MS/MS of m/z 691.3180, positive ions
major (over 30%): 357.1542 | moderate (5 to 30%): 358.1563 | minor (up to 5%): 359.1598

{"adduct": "[2M+Na]+", "formula": "C16H22N4O4", "precursor_ion": "C32H44N8NaO8+", "instrument": "Bruker timsTOF Pro 2", "collision_energy": "40 eV", "ccs": "256.3"}
